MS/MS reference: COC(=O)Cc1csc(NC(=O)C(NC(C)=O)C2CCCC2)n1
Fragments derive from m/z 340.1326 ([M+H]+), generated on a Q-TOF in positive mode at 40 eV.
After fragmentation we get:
dominant (above 30% of base peak) at m/z 98.0965 [C6H12N+],113.0169 [C4H5N2S+].
intermediate (5-30%) at m/z 81.0698 [C6H9+],140.1073 [C8H14NO+],141.0119 [C5H5N2OS+],173.0383.
minor (below 5%) at m/z 115.0128,197.0387 [C8H9N2O2S+].
CCS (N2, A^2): 182.6
